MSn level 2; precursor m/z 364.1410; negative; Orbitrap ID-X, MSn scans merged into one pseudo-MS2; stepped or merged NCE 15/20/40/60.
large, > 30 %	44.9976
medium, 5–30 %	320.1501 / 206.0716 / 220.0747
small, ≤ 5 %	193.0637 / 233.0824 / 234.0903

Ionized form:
[M+HCOO]-
Neutral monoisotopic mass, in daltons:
319.1433
Candidate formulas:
C12H24F3NO3S (-0.3 ppm), C18H17N5O (-1.6 ppm), C15H23F2NO2S (+3.3 ppm); 16 CHNOPSFCl formulas within 5 ppm
Identify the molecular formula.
C18H17N5O
Translate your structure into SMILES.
Cc1cc(N=CN2CCOCC2)n2c(nc3ccccc32)c1C#N
